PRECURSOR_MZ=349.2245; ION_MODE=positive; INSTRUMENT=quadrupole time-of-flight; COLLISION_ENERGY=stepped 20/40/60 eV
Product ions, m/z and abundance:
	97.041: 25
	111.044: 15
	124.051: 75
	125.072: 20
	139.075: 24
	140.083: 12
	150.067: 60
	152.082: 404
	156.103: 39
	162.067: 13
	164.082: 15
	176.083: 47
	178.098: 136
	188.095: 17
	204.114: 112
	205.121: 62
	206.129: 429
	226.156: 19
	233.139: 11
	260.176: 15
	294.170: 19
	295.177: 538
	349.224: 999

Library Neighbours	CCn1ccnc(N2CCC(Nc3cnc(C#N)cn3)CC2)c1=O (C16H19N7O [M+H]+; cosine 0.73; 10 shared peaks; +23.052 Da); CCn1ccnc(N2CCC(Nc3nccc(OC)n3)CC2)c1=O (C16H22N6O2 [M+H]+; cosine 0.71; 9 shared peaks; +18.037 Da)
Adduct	[M+H]+
Neutral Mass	348.2161
Formula	C18H28N4O3
Smiles	CCn1ccnc(N2CCC(NC(=O)C(C)OCC3CC3)CC2)c1=O
